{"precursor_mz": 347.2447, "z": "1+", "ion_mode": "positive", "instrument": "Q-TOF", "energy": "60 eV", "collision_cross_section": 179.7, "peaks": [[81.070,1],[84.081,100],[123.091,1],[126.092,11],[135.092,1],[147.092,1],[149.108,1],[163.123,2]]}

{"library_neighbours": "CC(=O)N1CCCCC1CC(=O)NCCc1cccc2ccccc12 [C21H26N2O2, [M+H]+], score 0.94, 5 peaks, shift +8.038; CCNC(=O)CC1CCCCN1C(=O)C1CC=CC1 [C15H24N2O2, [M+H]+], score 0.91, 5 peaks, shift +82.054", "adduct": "[M+H]+", "neutral_mass": "346.2369", "candidate_formulas": "C19H30N4O2 (+1.6 ppm), C18H34O6 (+5.4 ppm), C15H26N10 (+9.3 ppm), C19H35FO2S (+9.4 ppm), C16H31F5N2 (-9.6 ppm); 17 CHNOPSFCl formulas within 10 ppm", "formula": "C19H30N4O2", "precursor_ion": "C19H31N4O2+", "smiles": "CC(=O)N1CCCCC1CC(=O)N1CCCC1c1c(C)nn(C)c1C"}
